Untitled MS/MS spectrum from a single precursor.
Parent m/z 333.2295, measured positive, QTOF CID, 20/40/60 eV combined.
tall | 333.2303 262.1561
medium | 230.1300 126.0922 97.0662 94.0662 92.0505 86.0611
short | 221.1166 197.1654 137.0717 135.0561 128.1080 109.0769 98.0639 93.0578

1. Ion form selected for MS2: [M+H]+
2. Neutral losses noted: C4H9N (pyrrolidine) to 262.1561
3. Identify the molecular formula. C18H28N4O2
4. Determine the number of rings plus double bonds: 7
5. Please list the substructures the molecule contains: amide; methoxy; tertiary amine; pyridine; pyrrolidine
6. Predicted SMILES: COC1CC(CN2CCCC2)N(CC(=O)NCc2cccnc2)C1
7. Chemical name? 2-[(2S,4S)-4-methoxy-2-[(pyrrolidin-1-yl)methyl]pyrrolidin-1-yl]-N-[(pyridin-3-yl)methyl]acetamide
